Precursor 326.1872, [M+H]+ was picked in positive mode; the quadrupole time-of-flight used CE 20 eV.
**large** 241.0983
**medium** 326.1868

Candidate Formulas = C16H24FN3O3 (-0.8 ppm), C19H23N3O2 (+2.8 ppm), C14H29FNO4P (-5.8 ppm), C16H24F5N (-9.1 ppm), C24H23N (-9.6 ppm); 27 CHNOPSFCl formulas within 10 ppm
Formula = C19H23N3O2
Fragments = 241.0983 C14H13N2O2+
Smiles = CC1(C)CCN1C(=O)CCc1nc2ccccc2c(=O)n1C1CC1
